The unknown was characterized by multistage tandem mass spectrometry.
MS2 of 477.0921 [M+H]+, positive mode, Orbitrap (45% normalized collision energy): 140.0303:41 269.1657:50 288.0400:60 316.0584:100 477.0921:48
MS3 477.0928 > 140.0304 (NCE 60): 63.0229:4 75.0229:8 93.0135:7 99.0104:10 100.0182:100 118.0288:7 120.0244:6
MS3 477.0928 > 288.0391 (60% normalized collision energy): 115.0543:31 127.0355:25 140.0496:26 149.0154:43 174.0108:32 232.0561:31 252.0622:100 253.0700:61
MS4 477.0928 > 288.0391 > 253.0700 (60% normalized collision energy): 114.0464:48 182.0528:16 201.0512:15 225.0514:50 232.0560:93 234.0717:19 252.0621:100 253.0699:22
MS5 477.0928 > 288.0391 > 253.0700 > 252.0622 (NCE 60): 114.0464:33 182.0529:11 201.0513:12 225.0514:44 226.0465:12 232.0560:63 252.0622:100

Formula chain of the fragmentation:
C25H16ClF2N4O2+ -(C18H12ClN3O2)-> C7H4F2N+
- Formula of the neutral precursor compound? C25H15ClF2N4O2
- Compound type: Organoheterocyclic compounds > Benzazepines
- Write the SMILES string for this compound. O=C(O)c1ccc(Nc2ncc3c(n2)-c2ccc(Cl)cc2C(c2c(F)cccc2F)=NC3)cc1
